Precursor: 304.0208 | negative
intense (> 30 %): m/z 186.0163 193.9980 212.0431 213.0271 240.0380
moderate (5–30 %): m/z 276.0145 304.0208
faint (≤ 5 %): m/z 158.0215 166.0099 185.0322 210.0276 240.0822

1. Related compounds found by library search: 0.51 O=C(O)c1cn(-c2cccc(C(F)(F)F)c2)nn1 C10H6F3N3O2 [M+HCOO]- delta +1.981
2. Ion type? [M-H]-
3. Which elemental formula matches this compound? C10H7ClF3N5O
4. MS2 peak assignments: 193.9980 C7H4ClF3N-, 186.0163 C8H3F3NO-
5. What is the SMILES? O=C(Cn1cnnn1)Nc1cc(C(F)(F)F)ccc1Cl
6. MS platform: Orbitrap ID-X
7. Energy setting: 30% (normalized)
